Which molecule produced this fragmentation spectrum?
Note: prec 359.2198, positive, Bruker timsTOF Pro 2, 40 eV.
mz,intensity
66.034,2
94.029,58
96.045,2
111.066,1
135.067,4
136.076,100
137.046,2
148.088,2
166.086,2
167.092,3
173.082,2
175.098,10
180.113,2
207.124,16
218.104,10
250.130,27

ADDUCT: [M+H]+
FORMULA: C18H26N6O2
SMILES: COC1CC(CNC(=O)c2cccn2C(C)C)N(c2cc(N)ncn2)C1
